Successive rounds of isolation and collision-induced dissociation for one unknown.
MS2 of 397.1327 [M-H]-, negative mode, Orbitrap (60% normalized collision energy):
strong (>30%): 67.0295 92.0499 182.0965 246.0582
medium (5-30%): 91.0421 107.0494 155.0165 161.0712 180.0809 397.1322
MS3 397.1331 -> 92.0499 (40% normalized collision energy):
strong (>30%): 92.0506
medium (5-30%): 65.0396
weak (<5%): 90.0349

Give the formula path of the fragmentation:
C20H21N4O3S- -(C14H15N3O3S)-> C6H6N-
Question: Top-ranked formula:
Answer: C20H22N4O3S
Question: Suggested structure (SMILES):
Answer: C(=O)(NCCCn1ccnc1)c1ccccc1NS(=O)(=O)c1ccc(C)cc1
Question: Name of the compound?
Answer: N-[3-(1H-imidazol-1-yl)propyl]-2-{[(4-methylphenyl)sulfonyl]amino}benzamide
